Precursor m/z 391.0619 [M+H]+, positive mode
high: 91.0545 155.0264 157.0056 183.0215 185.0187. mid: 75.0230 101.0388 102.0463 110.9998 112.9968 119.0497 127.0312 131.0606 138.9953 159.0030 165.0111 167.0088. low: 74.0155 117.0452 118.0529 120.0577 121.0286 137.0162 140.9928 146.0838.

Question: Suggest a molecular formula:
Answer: C19H16Cl2N2O3
Question: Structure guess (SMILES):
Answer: CCN(C(=O)Cc1cc(Cl)c2c(c1)OCCO2)c1ccc(C#N)c(Cl)c1
Question: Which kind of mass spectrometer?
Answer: Bruker timsTOF Pro 2
Question: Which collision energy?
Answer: 60 eV
Question: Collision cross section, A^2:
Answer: 198.1
